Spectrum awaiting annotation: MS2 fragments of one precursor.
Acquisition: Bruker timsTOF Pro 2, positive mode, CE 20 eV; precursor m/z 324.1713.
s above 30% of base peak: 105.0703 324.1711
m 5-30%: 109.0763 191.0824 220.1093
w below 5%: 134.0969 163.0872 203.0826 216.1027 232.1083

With [M+H]+ as the ion type, we get M = 324.1713 - 1.0073 = 323.1640.
Formula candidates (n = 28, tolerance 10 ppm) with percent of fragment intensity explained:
C16H22FN3O3 -1.5 ppm, 100%
C10H23FN7O2P +1.7 ppm, 98%
C19H21N3O2 +2.0 ppm, 100%
C16H25N3O2S -8.4 ppm, 100%
Result: C19H21N3O2 (+2.0 ppm, RDBE 11). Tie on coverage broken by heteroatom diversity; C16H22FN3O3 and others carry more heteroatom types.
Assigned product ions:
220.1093 C11H14N3O2+, loss of C8H8
203.0826 C11H11N2O2+, loss of C8H11N
191.0824 C10H11N2O2+, loss of C9H11N
163.0872 C9H11N2O+, loss of C10H11NO
134.0969 C9H12N+, loss of C10H10N2O2
109.0763 C6H9N2+, loss of C13H13NO2
105.0703 C8H9+, loss of C11H13N3O2
Cleavage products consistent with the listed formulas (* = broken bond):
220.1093 *N1CC(C(=O)Nc2ncccc2C)CC1=O
203.0826 *CC(CC(*)=O)C(=O)Nc1ncccc1C
191.0824 *C(=O)CC(*)C(=O)Nc1ncccc1C
134.0969 *CN(*)Cc1ccc(C)cc1
Annotation: Cc1ccc(CN2CC(C(=O)Nc3ncccc3C)CC2=O)cc1, C19H21N3O2
